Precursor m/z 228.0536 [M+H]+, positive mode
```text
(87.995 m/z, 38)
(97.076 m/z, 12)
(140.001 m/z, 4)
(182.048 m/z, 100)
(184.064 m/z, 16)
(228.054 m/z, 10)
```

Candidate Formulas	C9H10ClN3O2 (+0.7 ppm), C5H11FN3O4P (-3.5 ppm), C6H11ClFN3O3 (-4.3 ppm), C5H8F3N5S (+4.7 ppm); 7 CHNOPSFCl formulas within 5 ppm
Formula	C9H10ClN3O2
Precursor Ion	C9H11ClN3O2+
Fragments	184.064 C8H11ClN3+; 182.048 C8H9ClN3+; 140.001 C5H3ClN3+
Neutral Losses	CO2 (carbon dioxide) to 184.064, CH2O2 (formic acid (or H2O + CO)) to 182.048
Groups	carboxylic acid, pyrrolidine, pyrimidine, aryl chloride
Name	5-chloro-2-(pyrrolidin-1-yl)pyrimidine-4-carboxylic acid
Smiles	O=C(O)c1nc(N2CCCC2)ncc1Cl
Instrument	Orbitrap ID-X
Collision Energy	30% (normalized)
